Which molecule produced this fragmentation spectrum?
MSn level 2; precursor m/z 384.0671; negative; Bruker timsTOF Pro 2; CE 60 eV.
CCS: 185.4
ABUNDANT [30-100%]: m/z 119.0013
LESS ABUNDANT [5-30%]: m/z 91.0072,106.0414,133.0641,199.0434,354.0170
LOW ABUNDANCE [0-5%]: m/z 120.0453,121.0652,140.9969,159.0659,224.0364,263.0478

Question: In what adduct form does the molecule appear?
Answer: [M-H]-
Question: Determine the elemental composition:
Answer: C17H20ClNO5S
Question: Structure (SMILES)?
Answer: c1(Cl)cc(OC)c(NS(=O)(=O)c2cc(CC)ccc2OC)cc1OC
